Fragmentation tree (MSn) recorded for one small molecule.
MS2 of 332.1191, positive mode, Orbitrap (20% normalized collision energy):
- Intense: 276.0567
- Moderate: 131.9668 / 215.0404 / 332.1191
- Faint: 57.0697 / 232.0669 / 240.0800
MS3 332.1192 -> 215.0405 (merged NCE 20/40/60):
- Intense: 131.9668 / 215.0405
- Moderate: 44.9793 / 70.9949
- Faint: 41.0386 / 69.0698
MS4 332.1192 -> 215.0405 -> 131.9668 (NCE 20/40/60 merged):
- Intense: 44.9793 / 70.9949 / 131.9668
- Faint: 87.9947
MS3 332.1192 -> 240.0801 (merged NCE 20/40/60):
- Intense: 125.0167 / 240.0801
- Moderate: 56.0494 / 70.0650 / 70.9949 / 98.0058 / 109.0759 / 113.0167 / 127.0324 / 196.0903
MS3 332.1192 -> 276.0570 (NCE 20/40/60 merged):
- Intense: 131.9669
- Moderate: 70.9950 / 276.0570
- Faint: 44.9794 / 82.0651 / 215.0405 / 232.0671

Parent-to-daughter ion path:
C14H23ClN3O2S+ -(C5H11NO2)-> C9H12ClN2S+ -(C5H9N)-> C4H3ClNS+
C14H23ClN3O2S+ -(C4H9Cl)-> C10H14N3O2S+
C14H23ClN3O2S+ -(C4H8)-> C10H15ClN3O2S+
Question: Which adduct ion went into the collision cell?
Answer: [M+H]+
Question: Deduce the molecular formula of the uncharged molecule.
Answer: C14H22ClN3O2S
Question: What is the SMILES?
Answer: CC(C)(C)OC(=O)NC1CCN(Cc2cnc(Cl)s2)CC1
